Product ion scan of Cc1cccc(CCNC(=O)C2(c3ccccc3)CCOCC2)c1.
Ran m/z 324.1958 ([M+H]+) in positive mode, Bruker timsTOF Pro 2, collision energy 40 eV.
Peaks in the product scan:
m_z = { 83.0495, 91.0544, 103.0546, 105.0335, 105.0704, 115.0545, 116.0614, 117.0704, 119.0859, 127.0550, 128.0627, 131.0862, 133.0653, 133.1002, 143.0863, 161.0969 };
intensity = { 8, 99, 24, 3, 54, 6, 4, 50, 18, 2, 18, 100, 6, 5, 50, 30 };
